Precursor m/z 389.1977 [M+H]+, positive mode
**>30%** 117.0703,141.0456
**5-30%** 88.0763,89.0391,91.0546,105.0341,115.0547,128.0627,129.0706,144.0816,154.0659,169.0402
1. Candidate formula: C23H24N4O2
2. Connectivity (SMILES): Cc1ccc(C(CNc2oc(-c3ccccc3)nc2C#N)N2CCOCC2)cc1
3. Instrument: Bruker timsTOF Pro 2
4. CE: 60 eV
5. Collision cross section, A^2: 200.4
